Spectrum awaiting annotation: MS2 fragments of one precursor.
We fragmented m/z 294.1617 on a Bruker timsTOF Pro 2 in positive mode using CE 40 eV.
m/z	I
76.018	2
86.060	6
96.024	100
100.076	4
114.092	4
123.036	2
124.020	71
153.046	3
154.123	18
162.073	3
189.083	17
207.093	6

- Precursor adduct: [M+H]+
- Best-fit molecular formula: C15H20FN3O2
- Predicted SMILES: CC1C(N2CCOCC2)CCN1C(=O)c1ccc(F)cn1
